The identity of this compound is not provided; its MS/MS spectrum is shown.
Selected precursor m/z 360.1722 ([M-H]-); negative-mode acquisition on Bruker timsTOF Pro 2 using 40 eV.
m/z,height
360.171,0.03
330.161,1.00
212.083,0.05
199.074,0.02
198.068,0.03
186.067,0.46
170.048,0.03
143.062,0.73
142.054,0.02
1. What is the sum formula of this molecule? C22H23N3O2
2. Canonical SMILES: O=C(c1c[nH]c(-c2ccccc2)n1)N1CCCC(CO)(c2ccccc2)C1
